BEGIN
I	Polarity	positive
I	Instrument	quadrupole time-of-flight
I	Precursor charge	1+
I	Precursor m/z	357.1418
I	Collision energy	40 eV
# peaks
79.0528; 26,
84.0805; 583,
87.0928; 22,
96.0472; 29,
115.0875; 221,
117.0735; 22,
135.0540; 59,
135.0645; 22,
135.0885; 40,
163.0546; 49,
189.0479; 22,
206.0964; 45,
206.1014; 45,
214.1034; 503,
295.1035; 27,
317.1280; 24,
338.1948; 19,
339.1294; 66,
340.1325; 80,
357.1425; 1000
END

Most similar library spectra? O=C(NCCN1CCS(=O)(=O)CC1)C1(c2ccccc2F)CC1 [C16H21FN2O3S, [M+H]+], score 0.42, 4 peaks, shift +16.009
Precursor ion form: [M+Na]+
Give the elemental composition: C17H22N2O5
Candidate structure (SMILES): COCC1(C(N)=O)CCCN1C(=O)c1ccc2c(c1)OCCCO2
What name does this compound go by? 1-(3,4-dihydro-2H-1,5-benzodioxepine-7-carbonyl)-2-(methoxymethyl)pyrrolidine-2-carboxamide
